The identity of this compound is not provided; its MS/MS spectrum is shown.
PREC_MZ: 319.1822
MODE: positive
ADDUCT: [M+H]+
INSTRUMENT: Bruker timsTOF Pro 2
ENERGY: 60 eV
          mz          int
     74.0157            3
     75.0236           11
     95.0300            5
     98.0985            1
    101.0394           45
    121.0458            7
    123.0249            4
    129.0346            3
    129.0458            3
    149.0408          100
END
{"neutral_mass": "318.1744", "precursor_ion": "C18H24FN2O2+", "fragments": "149.0408 C9H6FO+; 121.0458 C8H6F+", "formula": "C18H23FN2O2", "rdbe": "8", "groups": "amide; secondary amine; benzene ring; piperidine; furan; aryl fluoride", "smiles": "CCC(=O)N1CCC(NCc2cc3cc(F)ccc3o2)C(C)C1"}
